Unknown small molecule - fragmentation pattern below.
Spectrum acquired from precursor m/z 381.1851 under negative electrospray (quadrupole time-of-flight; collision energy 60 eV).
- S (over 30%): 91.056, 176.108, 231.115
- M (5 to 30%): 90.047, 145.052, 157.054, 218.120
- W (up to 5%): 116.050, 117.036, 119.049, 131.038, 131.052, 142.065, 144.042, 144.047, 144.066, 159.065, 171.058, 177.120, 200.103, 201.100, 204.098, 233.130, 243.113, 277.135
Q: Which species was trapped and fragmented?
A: [M-H]-
Q: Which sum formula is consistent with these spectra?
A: C22H26N2O4
Q: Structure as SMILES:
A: O=C(O)CN(CCc1ccccc1)C(=O)c1ccc(CN2CCOCC2)cc1
Q: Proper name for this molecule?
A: 2-(1-{4-[(morpholin-4-yl)methyl]phenyl}-N-(2-phenylethyl)formamido)acetic acid
